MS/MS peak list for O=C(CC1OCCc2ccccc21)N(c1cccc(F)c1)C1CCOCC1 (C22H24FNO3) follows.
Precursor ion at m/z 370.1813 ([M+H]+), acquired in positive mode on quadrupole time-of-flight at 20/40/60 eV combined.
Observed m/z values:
- 77.0391 (2) = C6H5+
- 79.0549 (3)
- 91.0549 (2)
- 103.0547 (3) = C8H7+
- 105.0704 (12) = C8H9+
- 115.0546 (3) = C9H7+
- 133.0654 (100) = C9H9O+
- 196.1136 (8) = C11H15FNO+
- 370.1819 (10) = C22H25FNO3+
